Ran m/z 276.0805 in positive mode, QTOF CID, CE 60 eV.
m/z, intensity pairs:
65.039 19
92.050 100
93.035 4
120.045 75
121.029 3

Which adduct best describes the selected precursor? [M+H]+
Proposed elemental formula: C13H13N3O2S
Molecule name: 4-acetamido-N-(5-methyl-1,3-thiazol-2-yl)benzamide
Deduced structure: CC(=O)Nc1ccc(C(=O)Nc2ncc(C)s2)cc1
